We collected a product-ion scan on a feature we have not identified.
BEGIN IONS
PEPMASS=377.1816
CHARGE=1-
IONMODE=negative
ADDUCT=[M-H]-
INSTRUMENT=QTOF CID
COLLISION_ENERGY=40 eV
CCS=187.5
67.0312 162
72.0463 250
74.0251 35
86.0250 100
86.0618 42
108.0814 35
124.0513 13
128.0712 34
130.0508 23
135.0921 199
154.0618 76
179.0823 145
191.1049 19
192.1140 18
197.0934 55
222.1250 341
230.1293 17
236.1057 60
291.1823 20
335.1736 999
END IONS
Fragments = 335.1736 C16H23N4O4-; 222.1250 C11H16N3O2-; 135.0921 C8H11N2-; 72.0463 C3H6NO-; 67.0312 C3H3N2-
Formula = C18H26N4O5
Groups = carboxylic acid, amide, morpholine, pyrazole
Smiles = CC(=O)N(CC(=O)O)CC1CN(C(=O)c2ccnn2C2CCCC2)CCO1
